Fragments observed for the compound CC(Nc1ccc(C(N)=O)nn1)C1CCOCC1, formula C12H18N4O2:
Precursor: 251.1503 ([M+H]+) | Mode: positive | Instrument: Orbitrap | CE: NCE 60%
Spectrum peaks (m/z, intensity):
[41.0385, 17] C3H5+
[43.0177, 17] C2H3O+
[43.0541, 7] C3H7+
[44.0130, 6] CH2NO+
[52.0180, 4]
[55.0540, 100] C4H7+
[57.0333, 5] C3H5O+
[67.0288, 41]
[67.0540, 43] C5H7+
[69.0696, 49] C5H9+
[71.0489, 11] C4H7O+
[79.0288, 21] C4H3N2+
[83.0853, 8] C6H11+
[93.0696, 7] C7H9+
[94.0397, 33] C4H4N3+
[95.0853, 31] C7H11+
[96.0553, 15] C4H6N3+
[112.0503, 14]
[139.0613, 26] C5H7N4O+
[140.0453, 42]
